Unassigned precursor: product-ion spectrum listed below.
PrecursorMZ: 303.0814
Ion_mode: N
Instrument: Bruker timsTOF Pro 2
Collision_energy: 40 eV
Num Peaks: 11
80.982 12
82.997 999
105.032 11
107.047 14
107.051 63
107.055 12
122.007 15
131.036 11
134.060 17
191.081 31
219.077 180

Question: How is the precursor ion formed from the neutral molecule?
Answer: [M-H]-
Question: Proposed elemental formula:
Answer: C15H16N2O3S
Question: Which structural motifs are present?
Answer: amide, methoxy, benzene ring, thiophene
Question: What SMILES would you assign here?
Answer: COc1cccc(CNC(=O)CNC(=O)c2cccs2)c1
Question: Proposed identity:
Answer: N-[(3-methoxyphenyl)methyl]-2-[(thiophen-2-yl)formamido]acetamide
